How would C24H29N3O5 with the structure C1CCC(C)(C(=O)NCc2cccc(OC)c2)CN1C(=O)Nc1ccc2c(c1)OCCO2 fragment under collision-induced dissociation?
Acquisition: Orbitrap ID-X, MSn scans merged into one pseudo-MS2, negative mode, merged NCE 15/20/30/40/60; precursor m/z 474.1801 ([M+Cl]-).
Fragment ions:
41.998 2 [CNO-] / 120.045 14 [C7H6NO-] / 177.080 5 / 192.103 43 [C11H14NO2-] / 261.161 100 [C15H21N2O2-] / 438.203 16 [C24H28N3O5-] / 474.180 36
